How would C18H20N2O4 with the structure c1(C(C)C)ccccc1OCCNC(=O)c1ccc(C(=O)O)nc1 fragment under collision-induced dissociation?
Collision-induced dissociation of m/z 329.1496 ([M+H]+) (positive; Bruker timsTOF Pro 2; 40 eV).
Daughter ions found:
Intense:
106.029, 118.054, 148.064, 149.071, 170.060, 188.071, 198.055, 212.107, 241.098
Moderate:
78.034, 147.056, 187.063, 197.084, 198.092, 214.087, 240.102
Collision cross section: 179.6
